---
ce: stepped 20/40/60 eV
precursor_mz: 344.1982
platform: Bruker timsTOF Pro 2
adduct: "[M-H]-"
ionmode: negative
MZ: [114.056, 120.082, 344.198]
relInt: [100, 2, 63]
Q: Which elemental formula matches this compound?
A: C19H27N3O3
Q: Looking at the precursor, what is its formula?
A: C19H26N3O3-
Q: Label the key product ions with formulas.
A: 114.056 C5H8NO2-
Q: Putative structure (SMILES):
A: Cc1cccc(N2CCN(CCC(=O)N3CCCC3C(=O)O)CC2)c1
